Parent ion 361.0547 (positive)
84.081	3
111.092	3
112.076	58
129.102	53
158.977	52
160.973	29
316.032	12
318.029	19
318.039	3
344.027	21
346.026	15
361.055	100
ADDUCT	[M+H]+
CANDIDATE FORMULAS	C15H18Cl2N2O2S (+2.3 ppm), C9H14ClFN4O8 (-2.8 ppm), C11H13F4N2O5P (-6.7 ppm), C12H22Cl2N2O2S2 (-7.1 ppm), C12H12N2O11 (+9.2 ppm); 161 CHNOPSFCl formulas within 10 ppm
FORMULA	C15H18Cl2N2O2S
FRAGMENTS	344.027 C15H16Cl2NO2S+, 316.032 C14H16Cl2NOS+, 158.977 C7H5Cl2+, 129.102 C6H13N2O+, 112.076 C6H10NO+
NEUTRAL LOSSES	H3N (ammonia) to 344.027, CH3NO (formamide (or NH3 + CO)) to 316.032
SMILES	NC(=O)C1CCN(C(=O)CSCc2ccc(Cl)c(Cl)c2)CC1
INSTRUMENT	Bruker timsTOF Pro 2
COLLISION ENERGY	20 eV
CCS	172.4
